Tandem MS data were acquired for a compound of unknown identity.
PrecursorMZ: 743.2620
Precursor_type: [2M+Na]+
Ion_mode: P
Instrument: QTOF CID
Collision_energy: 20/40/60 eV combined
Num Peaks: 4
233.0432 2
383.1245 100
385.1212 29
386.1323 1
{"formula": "C18H21ClN4O2", "smiles": "Cc1nn(-c2ccc(C(=O)NC3CCCCNC3=O)cc2)c(C)c1Cl"}
